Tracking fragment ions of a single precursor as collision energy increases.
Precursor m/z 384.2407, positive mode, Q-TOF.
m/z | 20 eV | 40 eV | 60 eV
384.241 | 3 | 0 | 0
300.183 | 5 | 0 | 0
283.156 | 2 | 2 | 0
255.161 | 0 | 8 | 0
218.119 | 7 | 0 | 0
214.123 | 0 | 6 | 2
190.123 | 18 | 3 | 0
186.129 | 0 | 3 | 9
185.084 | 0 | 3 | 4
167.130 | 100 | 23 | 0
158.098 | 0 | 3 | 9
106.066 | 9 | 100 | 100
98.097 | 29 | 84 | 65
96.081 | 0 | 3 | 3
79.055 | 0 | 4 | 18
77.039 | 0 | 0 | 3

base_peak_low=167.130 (C8H15N4+); base_peak_high=106.066 (C7H8N+)
1. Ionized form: [M+H]+
2. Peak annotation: 190.123 C12H16NO+; 167.130 C8H15N4+; 106.066 C7H8N+; 98.097 C6H12N+; 79.055 C6H7+
3. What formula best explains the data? C21H29N5O2
4. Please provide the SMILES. c1ccc(C(NC(=O)CC(C)C)C(=O)N2CCC(Cn3ccnn3)CC2)cc1
